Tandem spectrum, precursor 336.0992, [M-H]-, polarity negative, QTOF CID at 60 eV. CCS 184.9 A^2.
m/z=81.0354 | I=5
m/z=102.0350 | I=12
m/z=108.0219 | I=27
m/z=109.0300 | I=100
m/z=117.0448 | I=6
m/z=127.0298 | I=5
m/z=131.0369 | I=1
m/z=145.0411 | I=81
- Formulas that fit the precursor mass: C8H19ClF3N7S (+0.4 ppm), C18H15N3O4 (+0.7 ppm), C19H16FN3S (+4.7 ppm), C14H11N9O2 (+8.6 ppm), C21H17ClFN (+9.3 ppm); 71 CHNOPSFCl formulas within 10 ppm
- Which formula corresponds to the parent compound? C18H15N3O4
- What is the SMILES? O=C(NCC1COc2ccccc2O1)c1n[nH]c(=O)c2ccccc12
